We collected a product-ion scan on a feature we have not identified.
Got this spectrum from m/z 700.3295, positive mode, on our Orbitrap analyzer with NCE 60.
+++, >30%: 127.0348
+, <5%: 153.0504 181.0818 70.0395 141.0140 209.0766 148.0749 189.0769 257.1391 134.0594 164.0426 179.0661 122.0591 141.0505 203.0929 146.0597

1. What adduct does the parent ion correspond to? [M]+
2. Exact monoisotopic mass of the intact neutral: 700.3297
3. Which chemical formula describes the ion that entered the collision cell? C37H42F2N8O4+
4. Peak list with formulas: 181.0818 C11H11F2+, 153.0504 C9H7F2+, 127.0348 C7H5F2+
5. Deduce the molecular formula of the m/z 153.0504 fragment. C9H7F2+
6. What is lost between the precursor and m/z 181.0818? C26H31N8O4
7. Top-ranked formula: C37H42F2N8O4
8. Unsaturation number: 20
9. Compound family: Organoheterocyclic compounds > Diazinanes > Piperazines
10. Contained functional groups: alcohol; aniline nitrogen; benzene ring; piperazine; aryl fluoride
11. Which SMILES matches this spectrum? c1cc(OCC2COC(Cn3cncn3)(c3ccc(F)cc3F)C2)ccc1N1CCN(c2ccc(-n3cnn(C(CC)C(C)O)c3=O)cc2)CC1
12. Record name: Posaconazole
